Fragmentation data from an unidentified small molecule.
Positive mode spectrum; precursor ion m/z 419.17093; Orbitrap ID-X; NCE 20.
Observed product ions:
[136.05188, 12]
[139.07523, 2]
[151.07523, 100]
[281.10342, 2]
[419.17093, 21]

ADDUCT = [M+H]+
FORMULA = C23H22N4O4
SMILES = COc1ccc(-c2nnc(-c3cccnc3NCc3cccc(OC)c3OC)o2)cc1
NAME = N-[(2,3-DIMETHOXYPHENYL)METHYL]-3-[5-(4-METHOXYPHENYL)-1,3,4-OXADIAZOL-2-YL]PYRIDIN-2-AMINE
